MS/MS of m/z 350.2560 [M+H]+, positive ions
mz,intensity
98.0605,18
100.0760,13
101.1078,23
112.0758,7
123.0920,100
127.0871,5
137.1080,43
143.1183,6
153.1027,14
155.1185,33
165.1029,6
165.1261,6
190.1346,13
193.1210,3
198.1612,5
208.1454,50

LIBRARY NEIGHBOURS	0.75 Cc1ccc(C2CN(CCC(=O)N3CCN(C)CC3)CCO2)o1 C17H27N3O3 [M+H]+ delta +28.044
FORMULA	C18H31N5O2
FRAGMENTS	208.1454 C11H18N3O+; 190.1346 C11H16N3+; 155.1185 C8H15N2O+; 153.1027 C8H13N2O+; 137.1080 C8H13N2+; 123.0920 C7H11N2+; 101.1078 C5H13N2+; 98.0605 C5H8NO+
GROUPS	amide; tertiary amine; piperazine; morpholine; pyrazole
SMILES	Cc1nn(C)c(C)c1C1COCCN1CCC(=O)N1CCN(C)CC1
INSTRUMENT	Bruker timsTOF Pro 2
COLLISION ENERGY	40 eV
CCS	185.0
